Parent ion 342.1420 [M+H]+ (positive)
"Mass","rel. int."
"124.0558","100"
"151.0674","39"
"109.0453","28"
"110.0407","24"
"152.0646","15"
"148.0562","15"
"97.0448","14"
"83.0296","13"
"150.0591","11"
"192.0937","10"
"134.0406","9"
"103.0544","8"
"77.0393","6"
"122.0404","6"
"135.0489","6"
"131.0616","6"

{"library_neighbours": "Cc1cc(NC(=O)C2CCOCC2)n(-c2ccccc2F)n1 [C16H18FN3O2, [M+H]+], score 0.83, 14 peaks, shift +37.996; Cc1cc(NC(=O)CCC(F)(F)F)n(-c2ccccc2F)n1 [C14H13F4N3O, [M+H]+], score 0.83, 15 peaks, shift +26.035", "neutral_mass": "341.1340", "formula": "C19H17F2N3O", "diagnostic_ions": "109.0453 = fluorobenzyl", "smiles": "Cc1cc(NC(=O)CCc2ccc(F)cc2)n(-c2ccc(F)cc2)n1", "instrument": "Bruker timsTOF Pro 2", "collision_energy": "60 eV", "ccs": "174.4"}
